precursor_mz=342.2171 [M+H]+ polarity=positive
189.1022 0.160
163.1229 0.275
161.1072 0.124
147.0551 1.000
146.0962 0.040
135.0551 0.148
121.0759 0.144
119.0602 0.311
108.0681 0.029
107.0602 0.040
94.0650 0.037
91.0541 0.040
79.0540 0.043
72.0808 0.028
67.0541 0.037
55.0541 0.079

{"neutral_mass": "341.2103", "formula": "C20H27N3O2", "smiles": "O=C(Nc1ccccc1N1CCCC1)NC1C2CCOC2C12CCC2", "instrument": "Orbitrap ID-X", "collision_energy": "60% (normalized)"}
